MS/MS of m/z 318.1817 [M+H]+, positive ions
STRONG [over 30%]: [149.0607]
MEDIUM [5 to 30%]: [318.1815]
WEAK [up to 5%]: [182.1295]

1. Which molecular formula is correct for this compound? C17H23N3O3
2. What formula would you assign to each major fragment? 149.0607 C9H9O2+
3. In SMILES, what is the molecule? COCCn1nc(C)c(NCc2ccc3c(c2)OCCO3)c1C
4. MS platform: Bruker timsTOF Pro 2
5. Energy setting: 20 eV
6. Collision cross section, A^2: 176.0
